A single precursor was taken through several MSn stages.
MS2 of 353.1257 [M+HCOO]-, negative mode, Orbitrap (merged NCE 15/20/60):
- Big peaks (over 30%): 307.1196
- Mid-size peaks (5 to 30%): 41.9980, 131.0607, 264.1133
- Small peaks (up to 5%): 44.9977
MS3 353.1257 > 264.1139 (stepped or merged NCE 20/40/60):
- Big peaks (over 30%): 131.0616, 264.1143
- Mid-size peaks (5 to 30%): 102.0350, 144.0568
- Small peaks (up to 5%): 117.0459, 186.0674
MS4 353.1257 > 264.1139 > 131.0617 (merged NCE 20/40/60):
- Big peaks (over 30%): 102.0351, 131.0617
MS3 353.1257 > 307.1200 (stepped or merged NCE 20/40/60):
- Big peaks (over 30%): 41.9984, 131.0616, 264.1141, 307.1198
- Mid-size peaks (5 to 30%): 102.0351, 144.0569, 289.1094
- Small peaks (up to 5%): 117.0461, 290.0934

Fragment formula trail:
C18H17N4O4- -(C2H3NO3)-> C16H14N3O- -(C8H7NO)-> C8H7N2-
C18H17N4O4- -(CH2O2)-> C17H15N4O2-
{"formula": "C17H16N4O2", "smiles": "NC(=O)Cn1c(CNC(=O)c2ccccc2)nc2ccccc21"}
